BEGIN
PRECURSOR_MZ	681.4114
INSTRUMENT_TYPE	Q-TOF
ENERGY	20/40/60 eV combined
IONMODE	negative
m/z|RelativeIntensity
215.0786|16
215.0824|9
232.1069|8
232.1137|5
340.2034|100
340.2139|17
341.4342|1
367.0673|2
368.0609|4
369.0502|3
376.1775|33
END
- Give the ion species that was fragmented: [2M-H]-
- What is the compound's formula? C20H27N3O2
- Main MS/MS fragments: 340.2034 C20H26N3O2-, 215.0824 C12H11N2O2-
- Canonical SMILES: O=C(NCCC1=CCCCC1)NCc1cccc(NC(=O)C2CC2)c1
- What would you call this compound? N-{3-[({[2-(cyclohex-1-en-1-yl)ethyl]carbamoyl}amino)methyl]phenyl}cyclopropanecarboxamide
